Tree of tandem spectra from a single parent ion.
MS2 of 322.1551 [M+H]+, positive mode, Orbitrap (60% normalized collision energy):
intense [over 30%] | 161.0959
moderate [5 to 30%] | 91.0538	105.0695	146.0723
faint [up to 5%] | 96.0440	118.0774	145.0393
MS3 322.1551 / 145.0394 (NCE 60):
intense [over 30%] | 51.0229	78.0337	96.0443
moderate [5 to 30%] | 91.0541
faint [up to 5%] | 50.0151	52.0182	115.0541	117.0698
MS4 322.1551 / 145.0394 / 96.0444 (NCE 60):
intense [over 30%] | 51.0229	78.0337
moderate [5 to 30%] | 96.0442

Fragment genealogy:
C19H20N3O2+, minus C11H15NO gives C8H5N2O+
Deduce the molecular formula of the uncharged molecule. C19H19N3O2. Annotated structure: CC(C)(C)c1ccc(C(=O)Nc2cc(-c3ccccn3)no2)cc1. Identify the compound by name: 4-TERT-BUTYL-N-[3-(PYRIDIN-2-YL)-1,2-OXAZOL-5-YL]BENZAMIDE.
